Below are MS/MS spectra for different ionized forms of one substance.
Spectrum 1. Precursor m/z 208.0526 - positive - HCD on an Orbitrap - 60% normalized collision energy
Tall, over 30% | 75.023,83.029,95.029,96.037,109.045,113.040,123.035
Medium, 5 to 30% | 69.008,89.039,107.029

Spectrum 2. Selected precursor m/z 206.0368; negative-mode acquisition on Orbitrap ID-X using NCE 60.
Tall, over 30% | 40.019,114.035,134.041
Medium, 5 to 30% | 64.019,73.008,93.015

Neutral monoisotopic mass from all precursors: 207.0453 from 208.0526 as [M+H]+, 207.0441 from 206.0368 as [M-H]-.
Q: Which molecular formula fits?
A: C9H6FN3O2
Q: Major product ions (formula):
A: from the [M-H]- precursor, 93.015 C6H2F-; 73.008 C6H-
Q: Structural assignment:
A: O=C(O)c1cnnn1-c1cccc(F)c1
